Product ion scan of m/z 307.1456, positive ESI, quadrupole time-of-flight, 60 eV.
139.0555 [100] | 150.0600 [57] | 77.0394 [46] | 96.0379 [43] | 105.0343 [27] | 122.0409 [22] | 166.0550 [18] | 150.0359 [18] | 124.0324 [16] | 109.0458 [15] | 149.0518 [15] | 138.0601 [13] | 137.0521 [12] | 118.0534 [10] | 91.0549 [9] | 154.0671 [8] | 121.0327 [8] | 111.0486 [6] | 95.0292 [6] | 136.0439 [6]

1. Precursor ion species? [M+H]+
2. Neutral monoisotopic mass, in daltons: 306.1380
3. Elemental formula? C16H19FN2O3
4. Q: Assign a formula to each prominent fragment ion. 150.0600 C8H7FN2+; 139.0555 C8H8FO+; 96.0379 C6H5F+
5. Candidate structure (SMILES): c1c(Cc2noc(C3CC(OCC)C3)n2)ccc(OC)c1F
